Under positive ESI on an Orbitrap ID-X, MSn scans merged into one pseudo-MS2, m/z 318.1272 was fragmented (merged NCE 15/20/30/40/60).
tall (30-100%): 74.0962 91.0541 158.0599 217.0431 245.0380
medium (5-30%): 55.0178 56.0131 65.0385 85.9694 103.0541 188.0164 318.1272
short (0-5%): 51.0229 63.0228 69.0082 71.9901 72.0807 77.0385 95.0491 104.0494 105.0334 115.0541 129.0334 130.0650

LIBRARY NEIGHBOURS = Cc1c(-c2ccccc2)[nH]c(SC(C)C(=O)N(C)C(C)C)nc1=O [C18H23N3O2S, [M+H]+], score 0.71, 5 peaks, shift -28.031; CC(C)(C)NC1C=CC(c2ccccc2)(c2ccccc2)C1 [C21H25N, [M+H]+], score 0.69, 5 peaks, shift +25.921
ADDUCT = [M+H]+
CANDIDATE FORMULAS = C10H18F3N3O5 (+0.2 ppm), C16H19N3O2S (+0.4 ppm), C8H21ClFN7OS (-0.5 ppm), C11H22F3N3S2 (-2.5 ppm); 24 CHNOPSFCl formulas within 5 ppm
FORMULA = C16H19N3O2S
GROUPS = amide, thioether, benzene ring, pyrimidine
SMILES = CCN(CC)C(=O)CSc1nc(=O)cc(-c2ccccc2)[nH]1
